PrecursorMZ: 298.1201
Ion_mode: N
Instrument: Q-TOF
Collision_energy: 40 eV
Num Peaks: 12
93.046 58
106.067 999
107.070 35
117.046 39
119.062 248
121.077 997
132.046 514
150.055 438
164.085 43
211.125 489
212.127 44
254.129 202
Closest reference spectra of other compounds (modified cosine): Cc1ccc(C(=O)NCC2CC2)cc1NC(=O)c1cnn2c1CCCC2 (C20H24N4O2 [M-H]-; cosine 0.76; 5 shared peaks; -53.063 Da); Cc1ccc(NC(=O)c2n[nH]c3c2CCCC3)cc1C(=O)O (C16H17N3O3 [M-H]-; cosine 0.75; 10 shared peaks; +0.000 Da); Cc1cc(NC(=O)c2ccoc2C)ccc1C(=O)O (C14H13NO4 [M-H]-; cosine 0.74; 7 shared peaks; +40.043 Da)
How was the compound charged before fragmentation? [M-H]-
Calc. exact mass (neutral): 299.1270
Formulas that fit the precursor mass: C16H17N3O3 (+1.3 ppm), C14H19F2N3S (+2.0 ppm), C9H14FN9O2 (+6.4 ppm), C12H23ClFNO4 (-8.7 ppm); 32 CHNOPSFCl formulas within 10 ppm
What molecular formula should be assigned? C16H17N3O3
Which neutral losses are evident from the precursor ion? CO2 (carbon dioxide) to 254.129
Enter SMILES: c1cc(C(=O)O)cc(C)c1NC(=O)c1n[nH]c2c1CCCC2
